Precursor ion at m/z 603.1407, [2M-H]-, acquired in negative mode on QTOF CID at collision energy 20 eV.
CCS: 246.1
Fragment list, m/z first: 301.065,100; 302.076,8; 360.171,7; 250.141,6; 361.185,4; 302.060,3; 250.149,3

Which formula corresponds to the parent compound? C15H14N2O3S
What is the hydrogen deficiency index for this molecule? 10
